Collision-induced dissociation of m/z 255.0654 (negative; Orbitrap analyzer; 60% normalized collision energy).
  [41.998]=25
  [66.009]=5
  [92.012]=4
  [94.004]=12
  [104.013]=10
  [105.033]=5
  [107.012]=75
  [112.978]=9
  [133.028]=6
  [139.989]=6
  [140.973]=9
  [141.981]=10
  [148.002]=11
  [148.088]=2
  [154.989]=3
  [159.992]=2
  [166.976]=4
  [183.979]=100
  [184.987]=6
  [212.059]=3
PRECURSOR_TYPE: [M-H]-
Formula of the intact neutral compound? C10H13ClN4O2
Which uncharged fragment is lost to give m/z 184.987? C5H10
Motif-indicating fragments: 41.998 = cyanate
What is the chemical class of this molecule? Purines and purine derivatives
SMILES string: CCCCCn1c(=O)[nH]c(=O)c2[nH]c(Cl)nc21
